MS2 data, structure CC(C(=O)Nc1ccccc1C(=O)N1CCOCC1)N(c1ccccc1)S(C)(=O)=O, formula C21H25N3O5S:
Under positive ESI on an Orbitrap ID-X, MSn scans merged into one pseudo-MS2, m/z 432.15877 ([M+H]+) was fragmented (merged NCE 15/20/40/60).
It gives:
(51.02286 | 93) C4H3+;(77.03845 | 80) C6H5+;(88.07547 | 536) C4H10NO+;(95.04900 | 58);(104.04932 | 287) C7H6N+;(118.06498 | 50) C8H8N+;(119.07272 | 1000) C8H9N+;(120.08051 | 86) C8H10N+;(198.05820 | 725) C9H12NO2S+;(251.08132 | 103);(266.10492 | 62);(345.08975 | 884) C17H17N2O4S+
